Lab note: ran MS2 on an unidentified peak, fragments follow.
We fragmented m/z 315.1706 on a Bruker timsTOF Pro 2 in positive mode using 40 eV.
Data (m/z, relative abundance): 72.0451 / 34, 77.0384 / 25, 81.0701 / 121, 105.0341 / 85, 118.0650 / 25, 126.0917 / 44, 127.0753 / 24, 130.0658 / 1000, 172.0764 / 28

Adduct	[M+H]+
Formula	C18H22N2O3
Smiles	O=C(CCn1ccc2ccccc21)NC1CCC(C(=O)O)CC1
